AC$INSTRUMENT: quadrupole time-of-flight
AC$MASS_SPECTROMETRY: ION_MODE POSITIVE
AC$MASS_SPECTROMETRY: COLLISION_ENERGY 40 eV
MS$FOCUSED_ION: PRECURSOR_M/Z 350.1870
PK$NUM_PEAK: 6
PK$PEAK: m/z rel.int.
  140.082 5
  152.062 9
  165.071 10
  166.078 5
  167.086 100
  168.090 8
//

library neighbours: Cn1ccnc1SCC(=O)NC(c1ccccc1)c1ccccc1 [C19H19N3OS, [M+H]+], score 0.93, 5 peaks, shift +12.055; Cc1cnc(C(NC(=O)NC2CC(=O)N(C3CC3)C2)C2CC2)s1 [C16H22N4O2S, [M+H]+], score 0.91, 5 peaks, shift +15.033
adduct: [M+H]+
candidate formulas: C16H26F3N3S (-0.7 ppm), C21H23N3O2 (+2.0 ppm), C10H26ClF2N7O2 (-2.1 ppm), C11H24FN9OS (-3.2 ppm), C26H23N (-9.5 ppm); 39 CHNOPSFCl formulas within 10 ppm
formula: C21H23N3O2
smiles: COCCn1cc(NC(=O)CC(c2ccccc2)c2ccccc2)cn1
